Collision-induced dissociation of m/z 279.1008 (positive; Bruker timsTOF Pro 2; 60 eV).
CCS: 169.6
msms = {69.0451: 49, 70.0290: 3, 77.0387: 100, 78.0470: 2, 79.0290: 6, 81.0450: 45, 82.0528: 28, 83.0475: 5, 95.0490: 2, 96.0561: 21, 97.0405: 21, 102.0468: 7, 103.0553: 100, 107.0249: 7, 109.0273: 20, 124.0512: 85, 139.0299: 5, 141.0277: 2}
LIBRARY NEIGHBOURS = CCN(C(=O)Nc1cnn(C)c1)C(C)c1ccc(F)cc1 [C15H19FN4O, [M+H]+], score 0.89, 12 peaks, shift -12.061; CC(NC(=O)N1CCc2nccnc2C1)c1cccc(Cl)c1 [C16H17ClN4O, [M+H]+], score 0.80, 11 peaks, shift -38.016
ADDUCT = [M+H]+
NEUTRAL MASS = 278.0934
FORMULA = C13H15ClN4O
FRAGMENTS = 124.0512 C5H6N3O+; 107.0249 C5H3N2O+; 103.0553 C8H7+; 96.0561 C4H6N3+; 82.0528 C4H6N2+; 81.0450 C4H5N2+; 77.0387 C6H5+; 69.0451 C3H5N2+
SMILES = n1cc(NC(=O)NC(C)c2cccc(Cl)c2)cn1C
